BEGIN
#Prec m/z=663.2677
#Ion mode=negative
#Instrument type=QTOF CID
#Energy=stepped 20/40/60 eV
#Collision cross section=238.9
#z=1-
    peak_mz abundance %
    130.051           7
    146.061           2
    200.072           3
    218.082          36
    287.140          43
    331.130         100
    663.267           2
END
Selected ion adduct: [2M-H]-
MONOISOTOPIC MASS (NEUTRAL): 332.1372
Q: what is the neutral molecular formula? C17H20N2O5
Composition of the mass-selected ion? C34H39N4O10-
Annotation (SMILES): O=C1Cc2cc(CCCC(=O)N3CCOCC3C(=O)O)ccc2N1
What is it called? 4-[4-(2-oxo-2,3-dihydro-1H-indol-5-yl)butanoyl]morpholine-3-carboxylic acid
